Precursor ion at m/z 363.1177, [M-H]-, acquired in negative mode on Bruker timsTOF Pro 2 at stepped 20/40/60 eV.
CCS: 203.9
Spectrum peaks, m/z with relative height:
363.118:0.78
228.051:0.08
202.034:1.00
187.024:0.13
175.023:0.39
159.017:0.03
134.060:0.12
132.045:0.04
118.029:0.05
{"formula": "C16H15F3N6O", "smiles": "Oc1ccccc1N1CCN(c2ccc3nnc(C(F)(F)F)n3n2)CC1"}
